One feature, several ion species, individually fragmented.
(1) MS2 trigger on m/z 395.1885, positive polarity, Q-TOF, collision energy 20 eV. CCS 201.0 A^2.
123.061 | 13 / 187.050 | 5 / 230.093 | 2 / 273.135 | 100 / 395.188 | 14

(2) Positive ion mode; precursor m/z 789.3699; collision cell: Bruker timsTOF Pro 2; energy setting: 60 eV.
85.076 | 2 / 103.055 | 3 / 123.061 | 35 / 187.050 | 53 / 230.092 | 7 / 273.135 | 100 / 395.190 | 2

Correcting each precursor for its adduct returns 394.1812 from 395.1885 as [M+H]+; 394.1813 from 789.3699 as [2M+H]+.
FORMULA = C22H23FN4O2
FRAGMENTS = from the [2M+H]+ precursor, 273.135 C14H17N4O2+, 230.092 C12H12N3O2+, 187.050 C10H7N2O2+, 123.061 C8H8F+
SMILES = Cc1nnc(-c2cccc(C(=O)N3CCN(C(C)c4cccc(F)c4)CC3)c2)o1
NAME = 1-[1-(3-fluorophenyl)ethyl]-4-[3-(5-methyl-1,3,4-oxadiazol-2-yl)benzoyl]piperazine
